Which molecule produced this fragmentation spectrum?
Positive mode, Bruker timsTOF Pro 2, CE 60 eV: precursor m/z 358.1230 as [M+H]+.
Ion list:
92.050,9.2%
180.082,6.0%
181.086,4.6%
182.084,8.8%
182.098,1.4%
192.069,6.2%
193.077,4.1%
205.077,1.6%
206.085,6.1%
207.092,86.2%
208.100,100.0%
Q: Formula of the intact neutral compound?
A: C18H19N3O3S
Q: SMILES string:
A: Cc1ccc2nc(-c3cccc(S(=O)(=O)N4CCOCC4)c3)cn2c1
